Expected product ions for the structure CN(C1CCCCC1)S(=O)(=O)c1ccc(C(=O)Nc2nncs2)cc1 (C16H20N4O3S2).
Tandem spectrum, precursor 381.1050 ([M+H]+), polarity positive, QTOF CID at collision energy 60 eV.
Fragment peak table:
77.039  55 "C6H5+"; 79.054  17 "C6H7+"; 93.033  14; 105.034  46 "C7H5O+"; 106.066  33; 121.029  27;
134.061  100; 198.023  16 "C8H8NO3S+"
